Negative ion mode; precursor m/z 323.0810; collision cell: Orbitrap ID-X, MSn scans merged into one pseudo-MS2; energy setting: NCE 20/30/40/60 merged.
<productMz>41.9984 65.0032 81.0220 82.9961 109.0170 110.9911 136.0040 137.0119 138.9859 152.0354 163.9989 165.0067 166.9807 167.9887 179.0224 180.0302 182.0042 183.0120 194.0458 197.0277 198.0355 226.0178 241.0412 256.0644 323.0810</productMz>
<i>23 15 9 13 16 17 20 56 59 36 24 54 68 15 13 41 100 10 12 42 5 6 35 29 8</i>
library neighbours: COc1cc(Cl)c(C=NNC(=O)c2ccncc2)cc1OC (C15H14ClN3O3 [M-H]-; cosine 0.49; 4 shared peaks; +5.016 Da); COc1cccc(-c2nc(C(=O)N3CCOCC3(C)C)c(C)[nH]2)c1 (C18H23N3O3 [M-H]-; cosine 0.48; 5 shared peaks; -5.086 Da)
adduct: [M-H]-
formula: C13H16N4O4S
fragments: 256.0644 C11H14NO4S-; 194.0458 C9H8NO4-; 41.9984 CNO-
diagnostic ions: 41.9984 = cyanate
smiles: COc1cc(NC(=O)CSc2cn[nH]n2)cc(OC)c1OC
name: 2-(1H-1,2,3-triazol-5-ylsulfanyl)-N-(3,4,5-trimethoxyphenyl)acetamide
